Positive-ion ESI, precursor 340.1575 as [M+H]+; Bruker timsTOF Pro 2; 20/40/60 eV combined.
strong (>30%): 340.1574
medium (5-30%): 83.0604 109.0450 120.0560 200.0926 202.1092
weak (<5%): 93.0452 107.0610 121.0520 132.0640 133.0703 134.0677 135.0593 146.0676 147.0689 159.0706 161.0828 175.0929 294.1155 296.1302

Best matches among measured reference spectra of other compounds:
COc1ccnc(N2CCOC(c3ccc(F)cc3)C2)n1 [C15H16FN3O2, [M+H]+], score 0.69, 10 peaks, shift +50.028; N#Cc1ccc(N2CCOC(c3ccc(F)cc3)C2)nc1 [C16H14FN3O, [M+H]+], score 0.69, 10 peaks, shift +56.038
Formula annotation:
C18H18FN5O
Annotate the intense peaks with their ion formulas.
202.1092 C10H12N5+; 200.0926 C10H10N5+; 120.0560 C6H6N3+
Putative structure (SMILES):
Cc1ccn(-c2ccc(N3CCOC(c4cccc(F)c4)C3)nn2)n1
